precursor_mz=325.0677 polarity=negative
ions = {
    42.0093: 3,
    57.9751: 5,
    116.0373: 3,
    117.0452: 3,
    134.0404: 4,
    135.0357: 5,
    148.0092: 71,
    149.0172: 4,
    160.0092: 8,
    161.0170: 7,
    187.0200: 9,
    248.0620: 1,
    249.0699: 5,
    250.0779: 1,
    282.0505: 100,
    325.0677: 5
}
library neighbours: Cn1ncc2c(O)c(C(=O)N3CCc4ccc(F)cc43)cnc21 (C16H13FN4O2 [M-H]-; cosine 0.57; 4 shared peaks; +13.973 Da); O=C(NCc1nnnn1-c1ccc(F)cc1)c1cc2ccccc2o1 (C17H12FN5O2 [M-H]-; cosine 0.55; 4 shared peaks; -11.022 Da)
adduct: [M-H]-
neutral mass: 326.0750
formula: C15H11FN6S
fragments: 161.0170 C8H5N2S-; 149.0172 C7H5N2S-; 117.0452 C7H5N2-
smiles: Fc1ccc(-n2nnnc2CSc2nc3ccccc3[nH]2)cc1
instrument: Orbitrap ID-X
collision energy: stepped or merged NCE 15/20/30/60
